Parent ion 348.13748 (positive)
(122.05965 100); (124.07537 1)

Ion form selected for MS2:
[M+H]+
Formula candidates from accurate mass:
C17H21N3O3S (-0.5 ppm), C18H14FN7 (+2.1 ppm), C11H22N7O2PS (+2.5 ppm), C12H21F4N3O2S (+3.3 ppm), C10H18FN9O2S (+4.0 ppm); 35 CHNOPSFCl formulas within 5 ppm
Which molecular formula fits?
C17H21N3O3S
Total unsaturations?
9
What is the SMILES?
COc1ccc(CN2CCC(NS(=O)(=O)c3ccccc3)C2)cn1
Assigned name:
N-{1-[(6-METHOXYPYRIDIN-3-YL)METHYL]PYRROLIDIN-3-YL}BENZENESULFONAMIDE
Instrument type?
Orbitrap ID-X
Collision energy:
30% (normalized)
